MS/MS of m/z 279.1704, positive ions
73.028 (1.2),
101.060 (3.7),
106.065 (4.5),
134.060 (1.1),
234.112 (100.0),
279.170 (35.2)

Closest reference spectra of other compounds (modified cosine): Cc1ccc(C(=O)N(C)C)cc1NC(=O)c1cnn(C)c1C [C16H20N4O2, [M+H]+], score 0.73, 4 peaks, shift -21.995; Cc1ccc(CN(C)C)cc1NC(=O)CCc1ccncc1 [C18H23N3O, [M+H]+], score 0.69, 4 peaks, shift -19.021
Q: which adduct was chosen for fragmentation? [M+H]+
Possible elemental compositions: C15H22N2O3 (+0.3 ppm), C13H24F2N2S (+1.1 ppm), C12H23FN2O4 (-3.8 ppm), C9H23N6O2P (+4.0 ppm); 6 CHNOPSFCl formulas within 5 ppm
Elemental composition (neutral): C15H22N2O3
Any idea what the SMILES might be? CCNCc1ccccc1NC(=O)C1OCCOC1C
MS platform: Orbitrap ID-X
Collision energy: 20% (normalized)
